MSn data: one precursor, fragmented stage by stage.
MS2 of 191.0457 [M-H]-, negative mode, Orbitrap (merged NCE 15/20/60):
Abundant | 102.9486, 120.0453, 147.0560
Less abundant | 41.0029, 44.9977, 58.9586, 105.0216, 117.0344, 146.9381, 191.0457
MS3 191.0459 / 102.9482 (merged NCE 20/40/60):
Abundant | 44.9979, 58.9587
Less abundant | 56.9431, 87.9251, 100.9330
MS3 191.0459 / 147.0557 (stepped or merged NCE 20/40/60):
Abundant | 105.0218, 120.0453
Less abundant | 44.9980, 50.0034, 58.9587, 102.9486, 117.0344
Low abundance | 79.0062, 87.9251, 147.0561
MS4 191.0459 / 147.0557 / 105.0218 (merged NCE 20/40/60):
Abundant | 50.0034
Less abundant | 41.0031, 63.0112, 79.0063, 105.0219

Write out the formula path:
C9H7N2O3-, minus CO2 gives C8H7N2O-, minus C2H4N gives C6H3NO-
Provide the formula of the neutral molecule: C9H8N2O3. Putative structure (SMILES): Cn1cc(-c2ccoc2C(=O)O)cn1.
